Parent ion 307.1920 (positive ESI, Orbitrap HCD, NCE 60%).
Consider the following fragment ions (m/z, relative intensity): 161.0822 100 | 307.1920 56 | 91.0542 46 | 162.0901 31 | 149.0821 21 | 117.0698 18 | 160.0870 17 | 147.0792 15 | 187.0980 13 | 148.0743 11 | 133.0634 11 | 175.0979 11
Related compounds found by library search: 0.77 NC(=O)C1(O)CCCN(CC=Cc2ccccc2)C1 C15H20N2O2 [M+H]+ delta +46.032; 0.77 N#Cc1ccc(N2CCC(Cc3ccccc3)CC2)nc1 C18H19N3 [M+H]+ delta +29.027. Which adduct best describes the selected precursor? [M+H]+. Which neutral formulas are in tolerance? C19H22N4 (+0.9 ppm), C15H27FO5 (+1.5 ppm), C16H23FN4O (-2.8 ppm); 7 CHNOPSFCl formulas within 5 ppm. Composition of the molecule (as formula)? C19H22N4. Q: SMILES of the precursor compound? c1ccc2nc(N3CCC(Cc4ccccc4)CC3)n(C)c2n1. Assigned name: 4-benzyl-1-{3-methyl-3H-imidazo[4,5-b]pyridin-2-yl}piperidine.
